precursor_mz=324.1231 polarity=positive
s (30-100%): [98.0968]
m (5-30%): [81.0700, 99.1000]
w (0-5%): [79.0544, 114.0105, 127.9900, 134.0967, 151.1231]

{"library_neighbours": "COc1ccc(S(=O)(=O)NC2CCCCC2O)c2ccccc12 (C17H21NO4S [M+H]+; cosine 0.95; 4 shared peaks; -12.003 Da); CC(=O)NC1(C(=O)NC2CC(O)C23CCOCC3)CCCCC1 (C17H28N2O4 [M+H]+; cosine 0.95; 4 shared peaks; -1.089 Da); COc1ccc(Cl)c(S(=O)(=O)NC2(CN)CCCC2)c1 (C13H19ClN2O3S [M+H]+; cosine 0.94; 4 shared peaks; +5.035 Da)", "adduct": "[M+H]+", "neutral_mass": "323.1149", "formula": "C14H18ClN5O2", "groups": "amide, alcohol, aryl chloride", "smiles": "O=C(NC1CCCCC1n1cc(CO)nn1)c1cc(Cl)c[nH]1", "instrument": "Bruker timsTOF Pro 2", "collision_energy": "40 eV", "ccs": "177.2"}
